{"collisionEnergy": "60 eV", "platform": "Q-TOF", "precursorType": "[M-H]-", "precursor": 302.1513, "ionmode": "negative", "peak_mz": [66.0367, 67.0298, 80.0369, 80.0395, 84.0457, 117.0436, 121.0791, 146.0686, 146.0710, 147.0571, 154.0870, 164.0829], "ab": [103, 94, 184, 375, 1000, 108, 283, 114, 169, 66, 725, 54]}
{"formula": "C16H21N3O3", "precursor_ion": "C16H20N3O3-", "rdbe": "8", "groups": "carboxylic acid, amide, imidazole", "smiles": "O=C(NC1C2CCC(C2)C1C(=O)O)C1CCn2cncc2C1"}
